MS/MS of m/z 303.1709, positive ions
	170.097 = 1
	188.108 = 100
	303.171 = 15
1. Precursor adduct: [M+H]+
2. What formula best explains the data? C17H22N2O3
3. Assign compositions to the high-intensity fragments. 188.108 C12H14NO+
4. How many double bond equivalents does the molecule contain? 8
5. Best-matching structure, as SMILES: N1(c2ccc(C)cc2C(=O)N2CCC(C(=O)O)C2)CCCC1
6. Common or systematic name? 1-[5-methyl-2-(pyrrolidin-1-yl)benzoyl]pyrrolidine-3-carboxylic acid
7. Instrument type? Bruker timsTOF Pro 2
8. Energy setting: 20 eV
9. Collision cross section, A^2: 168.5
